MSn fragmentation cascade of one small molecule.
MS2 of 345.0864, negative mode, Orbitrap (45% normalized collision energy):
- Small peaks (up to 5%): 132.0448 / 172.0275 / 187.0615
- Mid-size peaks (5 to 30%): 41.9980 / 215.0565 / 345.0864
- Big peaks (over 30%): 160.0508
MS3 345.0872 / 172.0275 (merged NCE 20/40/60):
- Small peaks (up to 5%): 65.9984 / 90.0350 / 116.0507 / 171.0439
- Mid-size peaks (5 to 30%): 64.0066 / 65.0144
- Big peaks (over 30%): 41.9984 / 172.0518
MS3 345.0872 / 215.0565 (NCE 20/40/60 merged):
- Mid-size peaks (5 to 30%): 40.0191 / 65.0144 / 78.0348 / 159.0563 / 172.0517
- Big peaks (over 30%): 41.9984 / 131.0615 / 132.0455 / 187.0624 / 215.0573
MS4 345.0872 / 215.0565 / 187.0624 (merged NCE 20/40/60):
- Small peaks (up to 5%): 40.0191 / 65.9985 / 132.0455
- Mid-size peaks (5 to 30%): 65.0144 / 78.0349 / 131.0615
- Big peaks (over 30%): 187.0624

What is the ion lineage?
C15H14ClN6O2-, minus C9H7N3O gives C6H7ClN3O-
C15H14ClN6O2-, minus C5H7ClN2 gives C10H7N4O2-, minus CO gives C9H7N4O-
What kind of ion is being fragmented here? [M-H]-. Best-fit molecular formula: C15H15ClN6O2. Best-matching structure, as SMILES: CCn1cc(Cl)c(C(=O)N2CCc3nc4cc[nH]n4c(=O)c3C2)n1.
